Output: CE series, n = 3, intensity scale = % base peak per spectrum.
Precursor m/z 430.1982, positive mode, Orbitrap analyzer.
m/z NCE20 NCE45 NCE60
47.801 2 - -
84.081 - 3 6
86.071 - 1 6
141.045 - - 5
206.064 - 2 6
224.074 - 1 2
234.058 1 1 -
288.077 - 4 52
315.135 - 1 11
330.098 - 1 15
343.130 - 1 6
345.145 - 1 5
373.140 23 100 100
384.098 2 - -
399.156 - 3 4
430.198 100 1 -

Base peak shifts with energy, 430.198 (C23H24N7O2+) first, then 373.140 (C20H17N6O2+) at the top of the ramp.
{"adduct": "[M+H]+", "fragments": "373.140 C20H17N6O2+; 330.098 C18H12N5O2+; 315.135 C18H15N6+", "formula": "C23H23N7O2", "smiles": "CN1CCN(c2nc(Nc3ccc4c(c3)OCO4)c3cnn(-c4ccccc4)c3n2)CC1"}
